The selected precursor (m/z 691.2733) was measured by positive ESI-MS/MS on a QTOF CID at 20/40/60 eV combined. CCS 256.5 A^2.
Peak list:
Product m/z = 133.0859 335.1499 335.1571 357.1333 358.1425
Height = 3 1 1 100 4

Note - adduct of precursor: [2M+Na]+. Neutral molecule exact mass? 334.1430. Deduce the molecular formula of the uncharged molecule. C19H18N4O2. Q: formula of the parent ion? C38H36N8NaO4+.
